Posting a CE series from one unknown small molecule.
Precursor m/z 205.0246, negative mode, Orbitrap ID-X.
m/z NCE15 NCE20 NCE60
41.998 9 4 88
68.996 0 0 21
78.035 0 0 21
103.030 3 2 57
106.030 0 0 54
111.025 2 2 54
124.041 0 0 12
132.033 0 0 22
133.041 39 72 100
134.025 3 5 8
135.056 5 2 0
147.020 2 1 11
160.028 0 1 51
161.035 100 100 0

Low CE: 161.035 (C8H5N2O2-) most intense. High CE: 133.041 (C7H5N2O-) most intense.
Fragmented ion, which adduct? [M-H]-
Assign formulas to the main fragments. 161.035 C8H5N2O2-, 160.028 C8H4N2O2-, 147.020 C7H3N2O2-, 133.041 C7H5N2O-, 132.033 C7H4N2O-, 106.030 C6H4NO-, 103.030 C6H3N2-, 78.035 C5H4N-
Formula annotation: C9H6N2O4
Q: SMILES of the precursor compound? O=C(O)CN1C(=O)c2ccncc2C1=O
